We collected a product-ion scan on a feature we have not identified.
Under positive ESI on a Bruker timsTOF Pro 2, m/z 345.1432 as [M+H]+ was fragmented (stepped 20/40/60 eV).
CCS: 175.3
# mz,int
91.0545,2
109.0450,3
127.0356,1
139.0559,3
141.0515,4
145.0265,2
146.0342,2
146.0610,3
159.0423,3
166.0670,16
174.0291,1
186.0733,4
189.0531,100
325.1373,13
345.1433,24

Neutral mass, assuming [M+H]+: 345.1432 - 1.0073 = 344.1359 Da.
Q: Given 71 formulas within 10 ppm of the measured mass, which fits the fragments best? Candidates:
C11H17FN8O4 +0.7 ppm, 99%
C16H22F2N2O2S -3.1 ppm, 98%
C16H19F3N2O3 +3.3 ppm, 100%
C12H18F2N8S +4.7 ppm, 100%
The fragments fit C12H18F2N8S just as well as C16H19F3N2O3, but the true formula is C16H19F3N2O3 (+3.3 ppm, RDBE 7).
Explaining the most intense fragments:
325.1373 C16H19F2N2O3+, loss of hydrogen fluoride (FH)
189.0531 C9H8F3O+, loss of C7H12N2O2
141.0515 C8H7F2+, loss of C8H13FN2O3
What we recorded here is 1-{[4-methoxy-2-(trifluoromethyl)phenyl]methyl}-3-[(1S,2R,4R)-7-oxabicyclo[2.2.1]heptan-2-yl]urea, with formula C16H19F3N2O3 and SMILES FC(F)(F)c1cc(OC)ccc1CNC(=O)NC1CC2CCC1O2.
